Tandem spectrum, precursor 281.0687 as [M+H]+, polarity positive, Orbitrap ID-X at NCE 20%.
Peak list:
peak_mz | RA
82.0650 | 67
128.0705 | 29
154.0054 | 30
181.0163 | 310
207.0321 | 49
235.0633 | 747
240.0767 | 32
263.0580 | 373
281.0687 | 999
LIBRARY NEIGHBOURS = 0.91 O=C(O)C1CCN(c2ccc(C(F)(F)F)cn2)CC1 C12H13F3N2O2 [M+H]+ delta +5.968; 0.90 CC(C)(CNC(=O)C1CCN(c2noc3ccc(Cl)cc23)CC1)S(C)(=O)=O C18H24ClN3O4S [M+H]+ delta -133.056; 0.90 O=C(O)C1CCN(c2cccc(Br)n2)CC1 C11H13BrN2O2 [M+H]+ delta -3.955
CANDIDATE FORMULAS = C13H13ClN2O3 (-0.2 ppm), C10H16O7S (-0.9 ppm), C5H15Cl2FN6O2 (-1.2 ppm), C11H17FO3S2 (+4.0 ppm); 23 CHNOPSFCl formulas within 5 ppm
FORMULA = C13H13ClN2O3
FRAGMENTS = 263.0580 C13H12ClN2O2+; 235.0633 C12H12ClN2O+; 207.0321 C10H8ClN2O+; 181.0163 C8H6ClN2O+; 82.0650 C5H8N+
SMILES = O=C(O)C1CCN(c2noc3ccc(Cl)cc23)CC1
